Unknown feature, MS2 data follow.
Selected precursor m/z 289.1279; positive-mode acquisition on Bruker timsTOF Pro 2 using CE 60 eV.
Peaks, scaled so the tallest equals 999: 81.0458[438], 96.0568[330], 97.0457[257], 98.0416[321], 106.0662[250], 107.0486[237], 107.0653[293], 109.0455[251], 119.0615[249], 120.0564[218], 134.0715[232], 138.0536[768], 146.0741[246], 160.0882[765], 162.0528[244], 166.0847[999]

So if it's [M+H]+, the molecule itself is 289.1279 - 1.0073 = 288.1206 Da.
formula_candidates=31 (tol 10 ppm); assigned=C12H15F3N4O; error=+2.9 ppm; rdbe=6
Identify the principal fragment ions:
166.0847 C7H11F3N+, loss of C5H5N3O
138.0536 C5H7F3N+, loss of C7H9N3O
134.0715 C7H8N3+, loss of C5H8F3NO
107.0653 C5H9F2+, loss of C7H7FN4O
Record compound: 6-[3-(2,2,2-trifluoroethyl)piperidin-1-yl]pyrazine-2-carboxamide [C12H15F3N4O] n1c(C(N)=O)cncc1N1CCCC(CC(F)(F)F)C1
Note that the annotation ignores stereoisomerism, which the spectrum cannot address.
